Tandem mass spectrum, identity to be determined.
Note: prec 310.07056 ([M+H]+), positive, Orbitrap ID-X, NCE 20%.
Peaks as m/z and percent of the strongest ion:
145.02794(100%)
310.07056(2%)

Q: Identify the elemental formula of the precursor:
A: C17H12NO5+
Q: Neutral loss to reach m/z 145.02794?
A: C8H7NO3
Q: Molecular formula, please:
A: C17H11NO5
Q: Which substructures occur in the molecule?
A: ester, benzene ring, furan
Q: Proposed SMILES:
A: O=C(OCc1cc(-c2ccco2)on1)c1cc2ccccc2o1
